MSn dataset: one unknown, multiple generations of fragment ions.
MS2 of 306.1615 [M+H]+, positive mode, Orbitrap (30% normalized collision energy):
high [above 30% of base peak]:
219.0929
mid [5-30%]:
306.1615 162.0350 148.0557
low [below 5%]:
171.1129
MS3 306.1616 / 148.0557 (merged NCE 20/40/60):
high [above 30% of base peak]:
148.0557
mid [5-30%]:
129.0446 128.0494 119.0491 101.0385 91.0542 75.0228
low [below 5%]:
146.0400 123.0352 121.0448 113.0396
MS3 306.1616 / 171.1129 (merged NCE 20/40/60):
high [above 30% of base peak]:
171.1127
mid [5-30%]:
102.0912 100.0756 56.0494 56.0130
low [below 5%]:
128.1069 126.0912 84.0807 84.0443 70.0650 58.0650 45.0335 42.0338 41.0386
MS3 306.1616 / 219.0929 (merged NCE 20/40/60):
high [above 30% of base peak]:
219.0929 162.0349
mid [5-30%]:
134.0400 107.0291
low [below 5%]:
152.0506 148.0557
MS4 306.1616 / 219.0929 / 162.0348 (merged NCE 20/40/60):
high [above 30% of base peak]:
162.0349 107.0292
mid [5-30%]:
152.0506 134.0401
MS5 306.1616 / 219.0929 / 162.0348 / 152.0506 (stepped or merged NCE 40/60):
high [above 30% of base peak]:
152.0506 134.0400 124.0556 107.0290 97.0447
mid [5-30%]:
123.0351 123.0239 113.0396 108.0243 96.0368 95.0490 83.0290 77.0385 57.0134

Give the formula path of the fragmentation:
C16H21FN3O2+, minus C8H6FN gives C8H15N2O2+
C16H21FN3O2+, minus C4H9NO gives C12H12FN2O+, minus C3H7N gives C9H5FNO+
Question: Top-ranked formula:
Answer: C16H20FN3O2
Question: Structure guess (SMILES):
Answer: O=C(NCCCN1CCOCC1)c1cc2cc(F)ccc2[nH]1
